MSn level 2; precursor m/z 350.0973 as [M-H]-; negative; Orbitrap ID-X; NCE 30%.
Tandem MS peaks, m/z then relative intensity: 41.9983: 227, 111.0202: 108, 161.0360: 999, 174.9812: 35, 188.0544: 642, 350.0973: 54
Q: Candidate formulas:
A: C12H22F4NO2PS (+0.2 ppm), C10H19FN7O2PS (+0.9 ppm), C19H17N3O2S (+1.2 ppm), C18H22ClNO2S (-4.0 ppm); 48 CHNOPSFCl formulas within 5 ppm
Q: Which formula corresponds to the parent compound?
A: C19H17N3O2S
Q: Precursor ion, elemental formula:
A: C19H16N3O2S-
Q: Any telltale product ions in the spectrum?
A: 41.9983 = cyanate
Q: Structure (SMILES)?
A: NC(=O)c1cccc(NC(=O)c2c(-n3cccc3)sc3c2CCC3)c1
